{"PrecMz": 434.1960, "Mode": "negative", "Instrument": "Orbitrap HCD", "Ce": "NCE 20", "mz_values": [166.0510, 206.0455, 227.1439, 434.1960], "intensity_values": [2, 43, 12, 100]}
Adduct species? [M-H]-. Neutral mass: 435.2046. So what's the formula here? C26H29NO5. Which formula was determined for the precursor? C26H28NO5-. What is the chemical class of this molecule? Benzenoids > Benzene and substituted derivatives > Benzoic acids and derivatives. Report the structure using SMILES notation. COC(=O)c1ccc(O)c(NC(=O)COc2ccc(C34CC5CC(CC(C5)C3)C4)cc2)c1.
